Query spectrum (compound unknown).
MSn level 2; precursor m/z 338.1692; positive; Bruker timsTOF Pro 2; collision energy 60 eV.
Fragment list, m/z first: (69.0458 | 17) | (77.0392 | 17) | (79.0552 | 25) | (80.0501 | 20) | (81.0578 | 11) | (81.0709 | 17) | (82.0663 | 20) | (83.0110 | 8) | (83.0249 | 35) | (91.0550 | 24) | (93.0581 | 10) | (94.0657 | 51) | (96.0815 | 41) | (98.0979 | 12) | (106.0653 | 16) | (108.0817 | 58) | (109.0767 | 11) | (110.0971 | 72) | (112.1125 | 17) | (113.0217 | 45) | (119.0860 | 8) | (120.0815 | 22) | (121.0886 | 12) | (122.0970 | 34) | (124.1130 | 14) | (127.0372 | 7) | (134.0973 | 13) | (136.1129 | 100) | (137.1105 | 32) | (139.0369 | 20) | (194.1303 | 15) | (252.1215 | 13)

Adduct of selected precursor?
[M+H]+
Annotate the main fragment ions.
139.0369 C5H6F3O+; 113.0217 C3H4F3O+; 110.0971 C7H12N+; 96.0815 C6H10N+; 82.0663 C5H8N+
What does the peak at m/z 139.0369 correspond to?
C5H6F3O+
What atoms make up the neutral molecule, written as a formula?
C14H22F3N3O3
Count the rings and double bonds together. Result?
4
Report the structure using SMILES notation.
c1(C2(C)CCN(CC(O)COCC(F)(F)F)CC2)nc(C)no1
